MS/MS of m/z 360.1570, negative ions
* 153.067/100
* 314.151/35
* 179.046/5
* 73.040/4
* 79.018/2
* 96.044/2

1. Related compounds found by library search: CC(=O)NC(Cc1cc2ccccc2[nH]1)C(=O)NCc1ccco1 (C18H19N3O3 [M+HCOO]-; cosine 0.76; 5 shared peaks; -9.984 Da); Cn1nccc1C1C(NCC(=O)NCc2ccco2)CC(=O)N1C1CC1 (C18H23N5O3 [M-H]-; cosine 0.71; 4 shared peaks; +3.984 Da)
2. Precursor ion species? [M+HCOO]-
3. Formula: C17H21N3O3
4. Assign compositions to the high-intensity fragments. 314.151 C17H20N3O3-, 179.046 C8H7N2O3-, 153.067 C7H9N2O2-, 73.040 C2H5N2O-
5. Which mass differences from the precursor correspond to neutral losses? CH2O2 (formic acid from the adduct) to 314.151
6. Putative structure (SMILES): CCc1ccc(CNC(=O)NCC(=O)NCc2ccco2)cc1
7. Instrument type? Bruker timsTOF Pro 2
8. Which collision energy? 20/40/60 eV combined
9. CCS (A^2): 188.9
